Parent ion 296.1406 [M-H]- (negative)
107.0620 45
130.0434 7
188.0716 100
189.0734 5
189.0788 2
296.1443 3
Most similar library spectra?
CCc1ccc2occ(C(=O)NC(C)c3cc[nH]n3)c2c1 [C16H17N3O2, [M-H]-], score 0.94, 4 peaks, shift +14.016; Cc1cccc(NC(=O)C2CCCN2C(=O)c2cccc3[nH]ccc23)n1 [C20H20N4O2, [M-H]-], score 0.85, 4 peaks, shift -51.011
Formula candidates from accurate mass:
C17H19N3O2 (+0.5 ppm), C14H20FN3O3 (-3.3 ppm), C12H19F4N3O (+4.9 ppm), C15H24NO3P (-5.1 ppm); 23 CHNOPSFCl formulas within 10 ppm
Elemental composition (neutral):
C17H19N3O2
Sum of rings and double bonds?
10
SMILES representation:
CCc1ccc2occ(C(=O)NC(C)(C)c3ncc[nH]3)c2c1
MS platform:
Bruker timsTOF Pro 2
CE:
stepped 20/40/60 eV
CCS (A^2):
172.9
